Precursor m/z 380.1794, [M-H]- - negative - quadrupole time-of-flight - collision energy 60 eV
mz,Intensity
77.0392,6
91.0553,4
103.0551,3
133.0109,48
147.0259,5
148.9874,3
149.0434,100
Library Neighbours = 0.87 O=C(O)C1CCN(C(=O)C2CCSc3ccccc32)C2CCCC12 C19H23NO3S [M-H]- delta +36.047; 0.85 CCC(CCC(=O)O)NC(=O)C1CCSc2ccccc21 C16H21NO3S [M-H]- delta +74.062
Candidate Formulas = C15H24FN9S (+1.9 ppm), C22H27N3OS (-2.1 ppm), C17H25ClFN7 (+6.0 ppm), C11H26F3N5O6 (+8.3 ppm), C14H23F4N7O (-8.8 ppm); 61 CHNOPSFCl formulas within 10 ppm
Formula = C22H27N3OS
Precursor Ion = C22H26N3OS-
Smiles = O=C(NCCC1CCN(c2ccncc2)CC1)C1CCSc2ccccc21
